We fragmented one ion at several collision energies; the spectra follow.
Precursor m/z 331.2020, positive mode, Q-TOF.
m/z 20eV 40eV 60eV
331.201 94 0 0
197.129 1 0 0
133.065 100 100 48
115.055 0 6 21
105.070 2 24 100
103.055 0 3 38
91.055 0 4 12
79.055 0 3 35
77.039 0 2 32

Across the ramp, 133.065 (C9H9O+) is the base peak at the low end and 105.070 (C8H9+) at the high end.
Precursor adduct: [M+H]+. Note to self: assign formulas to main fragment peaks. 133.065 C9H9O+; 115.055 C9H7+; 105.070 C8H9+; 103.055 C8H7+; 91.055 C7H7+; 79.055 C6H7+; 77.039 C6H5+. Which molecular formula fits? C19H26N2O3. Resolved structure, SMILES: CCc1ccccc1C(=O)N1CCC(C2OCCC2C(N)=O)CC1.
